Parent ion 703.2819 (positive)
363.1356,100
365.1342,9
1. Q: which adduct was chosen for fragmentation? [2M+Na]+
2. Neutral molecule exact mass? 340.1457
3. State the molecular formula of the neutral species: C16H24N2O4S
4. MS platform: Bruker timsTOF Pro 2
5. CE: 20/40/60 eV combined
6. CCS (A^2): 258.9
